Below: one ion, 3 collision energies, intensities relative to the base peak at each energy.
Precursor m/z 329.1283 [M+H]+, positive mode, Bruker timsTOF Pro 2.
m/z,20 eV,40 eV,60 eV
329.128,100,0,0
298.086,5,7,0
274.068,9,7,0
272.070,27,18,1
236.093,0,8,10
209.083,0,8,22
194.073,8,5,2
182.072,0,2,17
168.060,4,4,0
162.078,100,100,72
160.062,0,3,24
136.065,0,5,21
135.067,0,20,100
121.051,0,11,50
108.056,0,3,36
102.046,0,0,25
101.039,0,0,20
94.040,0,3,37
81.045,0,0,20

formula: C16H17ClN6
smiles: CN1CCN(c2nccn3cnnc23)CC1c1ccccc1Cl
